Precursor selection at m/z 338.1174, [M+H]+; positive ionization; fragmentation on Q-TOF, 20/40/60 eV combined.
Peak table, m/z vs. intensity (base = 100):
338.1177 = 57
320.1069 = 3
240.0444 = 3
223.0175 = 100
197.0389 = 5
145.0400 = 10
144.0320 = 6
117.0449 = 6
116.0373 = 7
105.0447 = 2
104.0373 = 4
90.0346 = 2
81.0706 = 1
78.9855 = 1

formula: C15H19N3O4S
smiles: CS(=O)(=O)c1nc(C(=O)NCC2CCCCO2)c2ccccn12
